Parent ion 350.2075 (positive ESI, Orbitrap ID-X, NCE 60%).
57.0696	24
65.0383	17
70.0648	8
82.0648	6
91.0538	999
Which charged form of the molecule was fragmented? [M+H]+. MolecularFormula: C18H27N3O4. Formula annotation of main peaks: 91.0538 C7H7+. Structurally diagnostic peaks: 91.0538 = benzyl/tropylium, 57.0696 = butyl cation. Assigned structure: CC(C)(C)OC(=O)N1CCC(NC(=O)OCc2ccccc2)C(N)C1.
